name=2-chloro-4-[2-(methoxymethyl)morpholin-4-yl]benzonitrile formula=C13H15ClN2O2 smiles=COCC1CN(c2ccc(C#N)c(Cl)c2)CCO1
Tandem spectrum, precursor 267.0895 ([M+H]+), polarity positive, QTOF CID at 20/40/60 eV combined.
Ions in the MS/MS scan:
135.9955 (276), 155.0611 (362), 163.0064 (365), 165.0220 (825), 179.0378 (385), 191.0379 (345), 193.0502 (651), 209.0485 (567), 235.0635 (740), 267.0899 (999)
